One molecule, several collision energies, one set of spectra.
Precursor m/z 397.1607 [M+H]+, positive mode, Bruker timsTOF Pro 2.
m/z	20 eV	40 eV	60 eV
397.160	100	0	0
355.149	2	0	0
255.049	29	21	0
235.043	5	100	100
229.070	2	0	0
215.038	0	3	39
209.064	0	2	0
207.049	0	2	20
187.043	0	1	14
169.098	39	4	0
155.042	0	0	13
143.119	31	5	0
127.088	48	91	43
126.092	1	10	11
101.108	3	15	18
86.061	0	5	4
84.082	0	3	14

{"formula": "C17H19F3N6O2", "smiles": "CC(=O)N1CCN(C(=O)Nc2ccn(-c3ncccc3C(F)(F)F)n2)C(C)C1"}
